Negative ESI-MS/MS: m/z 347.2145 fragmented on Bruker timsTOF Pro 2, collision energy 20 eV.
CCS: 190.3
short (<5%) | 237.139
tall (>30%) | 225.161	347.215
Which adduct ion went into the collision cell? [M-H]-. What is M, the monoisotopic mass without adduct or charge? 348.2213. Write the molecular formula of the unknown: C20H29FN2O2. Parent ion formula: C20H28FN2O2-. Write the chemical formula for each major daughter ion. 225.161 C12H21N2O2-. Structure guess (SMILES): CC(C)C(NC(=O)C1CCCCC1)C(=O)NCCc1cccc(F)c1. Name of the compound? 2-(cyclohexylformamido)-N-[2-(3-fluorophenyl)ethyl]-3-methylbutanamide.
